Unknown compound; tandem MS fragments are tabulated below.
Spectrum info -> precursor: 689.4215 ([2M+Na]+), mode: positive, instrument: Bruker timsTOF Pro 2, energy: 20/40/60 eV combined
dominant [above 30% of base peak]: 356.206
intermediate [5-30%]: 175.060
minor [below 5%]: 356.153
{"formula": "C17H27N5O2", "smiles": "CCc1nc(CNC(=O)N2CC3(CCC3)C2C2CCOCC2)n[nH]1"}
